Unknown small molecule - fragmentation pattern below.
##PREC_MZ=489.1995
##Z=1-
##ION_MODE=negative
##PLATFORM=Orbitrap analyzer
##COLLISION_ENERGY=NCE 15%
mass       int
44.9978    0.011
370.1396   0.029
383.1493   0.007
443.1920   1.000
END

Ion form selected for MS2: [M+HCOO]-
Provide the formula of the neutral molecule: C22H28N4O6
Which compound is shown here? mitoxantrone
2D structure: O=C1c2c(O)ccc(O)c2C(=O)c2c(NCCNCCO)ccc(NCCNCCO)c21
